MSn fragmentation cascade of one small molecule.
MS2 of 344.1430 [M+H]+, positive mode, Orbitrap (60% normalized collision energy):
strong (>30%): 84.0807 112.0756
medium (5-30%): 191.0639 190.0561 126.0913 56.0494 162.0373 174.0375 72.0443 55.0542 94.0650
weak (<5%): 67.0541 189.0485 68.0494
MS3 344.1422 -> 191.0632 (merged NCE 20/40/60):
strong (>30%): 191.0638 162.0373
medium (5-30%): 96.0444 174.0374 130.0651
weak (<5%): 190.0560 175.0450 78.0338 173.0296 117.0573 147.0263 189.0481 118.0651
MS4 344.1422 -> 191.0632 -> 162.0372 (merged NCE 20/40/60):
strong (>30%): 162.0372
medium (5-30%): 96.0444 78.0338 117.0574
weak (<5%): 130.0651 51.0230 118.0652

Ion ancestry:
C18H22N3O2S+ -(C8H11NO2)-> C10H11N2S+ -(CH3N)-> C9H8NS+
{"formula": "C18H21N3O2S", "smiles": "C1CC(C(=O)NCc2ccnc(-c3cccs3)c2)CCN1C(C)=O"}
